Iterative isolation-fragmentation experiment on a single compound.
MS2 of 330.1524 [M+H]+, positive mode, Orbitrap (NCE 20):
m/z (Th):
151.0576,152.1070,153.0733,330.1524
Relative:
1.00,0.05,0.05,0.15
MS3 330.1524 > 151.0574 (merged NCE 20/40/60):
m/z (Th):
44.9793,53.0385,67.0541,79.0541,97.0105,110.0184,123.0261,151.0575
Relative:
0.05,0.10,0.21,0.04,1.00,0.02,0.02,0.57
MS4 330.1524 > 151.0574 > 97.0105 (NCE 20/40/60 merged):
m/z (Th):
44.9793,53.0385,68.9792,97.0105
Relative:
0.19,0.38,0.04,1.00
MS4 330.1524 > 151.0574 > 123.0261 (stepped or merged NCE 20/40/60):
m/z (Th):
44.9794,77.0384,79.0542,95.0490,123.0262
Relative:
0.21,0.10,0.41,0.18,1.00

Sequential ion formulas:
C19H24NO2S+ -(C10H13NO2)-> C9H11S+ -(C4H6)-> C5H5S+
C19H24NO2S+ -(C10H13NO2)-> C9H11S+ -(C2H4)-> C7H7S+
Formula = C19H23NO2S
Smiles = COc1cccc(CCNC(=O)C2(c3cccs3)CCCC2)c1
